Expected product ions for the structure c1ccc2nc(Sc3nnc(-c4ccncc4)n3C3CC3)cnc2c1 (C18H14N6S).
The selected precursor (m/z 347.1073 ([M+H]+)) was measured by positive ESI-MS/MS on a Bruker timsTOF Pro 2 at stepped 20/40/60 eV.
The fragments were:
data = [(347.1079, 100, "C18H15N6S+"), (105.0450, 29), (305.0605, 11, "C15H9N6S+"), (144.0565, 11), (129.0452, 10, "C8H5N2+"), (149.0175, 9), (248.0938, 8), (102.0341, 8), (130.0531, 5, "C8H6N2+"), (157.0768, 5), (145.0688, 4), (79.0417, 4, "C5H5N+"), (123.0140, 4), (203.0389, 3, "C9H7N4S+"), (117.0450, 3), (307.0715, 3), (178.0314, 3, "C7H6N4S+"), (169.0762, 3), (277.0548, 3), (118.0561, 3)]
CCS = 180.7
